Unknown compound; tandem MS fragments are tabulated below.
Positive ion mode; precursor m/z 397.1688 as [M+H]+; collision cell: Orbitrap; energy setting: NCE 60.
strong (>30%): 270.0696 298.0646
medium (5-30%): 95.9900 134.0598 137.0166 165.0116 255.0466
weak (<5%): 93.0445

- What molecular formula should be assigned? C21H24N4O2S
- Common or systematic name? 5-amino-N-cyclohexyl-2-(4-methoxyphenyl)-4-methylthieno[2,3-d]pyrimidine-6-carboxamide
- Proposed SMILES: n1c(-c2ccc(OC)cc2)nc(C)c2c(N)c(C(=O)NC3CCCCC3)sc12
